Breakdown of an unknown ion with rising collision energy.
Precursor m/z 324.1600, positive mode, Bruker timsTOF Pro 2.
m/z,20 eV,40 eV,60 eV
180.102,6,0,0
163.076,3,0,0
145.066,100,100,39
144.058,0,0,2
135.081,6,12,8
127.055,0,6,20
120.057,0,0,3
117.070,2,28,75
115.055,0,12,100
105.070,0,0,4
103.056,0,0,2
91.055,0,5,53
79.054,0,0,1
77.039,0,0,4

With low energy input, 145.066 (C10H9O+) is the prominent product ion; with high energy input, 115.055 (C9H7+) is.
Precursor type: [M+H]+
Q: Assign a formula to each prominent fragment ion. 145.066 C10H9O+, 135.081 C9H11O+, 127.055 C10H7+, 117.070 C9H9+, 115.055 C9H7+, 91.055 C7H7+
Identify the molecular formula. C20H21NO3
Which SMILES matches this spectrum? COc1cc(CC(=O)NC(C)c2cc3ccccc3o2)ccc1C
Can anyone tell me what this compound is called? N-[1-(1-benzofuran-2-yl)ethyl]-2-(3-methoxy-4-methylphenyl)acetamide
